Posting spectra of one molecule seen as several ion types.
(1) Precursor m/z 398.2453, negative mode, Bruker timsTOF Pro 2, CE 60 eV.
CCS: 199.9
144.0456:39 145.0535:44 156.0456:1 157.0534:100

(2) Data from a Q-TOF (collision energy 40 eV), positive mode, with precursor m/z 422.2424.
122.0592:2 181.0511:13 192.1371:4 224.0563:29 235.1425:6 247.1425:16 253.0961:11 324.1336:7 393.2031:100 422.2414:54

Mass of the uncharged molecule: 399.2526 from 398.2453 as [M-H]-; 399.2532 from 422.2424 as [M+Na]+.
- Which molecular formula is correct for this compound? C23H33N3O3
- Which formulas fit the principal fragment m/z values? from the [M+Na]+ precursor, 393.2031 C21H28N3NaO3+, 253.0961 C15H13N2O2+, 247.1425 C12H20N2NaO2+, 235.1425 C11H20N2NaO2+, 224.0563 C11H9N2NaO2+
- Which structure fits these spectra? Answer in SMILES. CCOc1cccc2[nH]cc(CCNC(=O)N3CCC(OC4CCCC4)CC3)c12
